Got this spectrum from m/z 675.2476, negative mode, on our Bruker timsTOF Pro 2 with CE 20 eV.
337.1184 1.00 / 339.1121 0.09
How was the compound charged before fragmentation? [2M-H]-
Elemental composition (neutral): C14H19ClN6O2
